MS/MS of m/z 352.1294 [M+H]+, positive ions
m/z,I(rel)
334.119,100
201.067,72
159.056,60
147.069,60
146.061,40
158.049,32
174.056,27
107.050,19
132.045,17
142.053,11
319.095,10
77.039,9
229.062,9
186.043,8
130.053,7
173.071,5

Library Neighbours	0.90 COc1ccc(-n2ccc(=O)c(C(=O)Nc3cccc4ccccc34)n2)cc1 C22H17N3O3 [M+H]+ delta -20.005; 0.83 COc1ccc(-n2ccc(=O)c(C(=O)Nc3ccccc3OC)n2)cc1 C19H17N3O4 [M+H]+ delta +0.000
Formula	C19H17N3O4
Precursor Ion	C19H18N3O4+
Fragments	334.119 C19H16N3O3+; 201.067 C11H9N2O2+; 159.056 C9H7N2O+; 158.049 C9H6N2O+; 107.050 C7H7O+
Diagnostic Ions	77.039 = phenyl
Smiles	COc1ccc(NC(=O)c2nn(-c3ccc(OC)cc3)ccc2=O)cc1
Name	N,1-bis(4-methoxyphenyl)-4-oxo-1,4-dihydropyridazine-3-carboxamide
Instrument	Bruker timsTOF Pro 2
Collision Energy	40 eV
Ccs	187.4
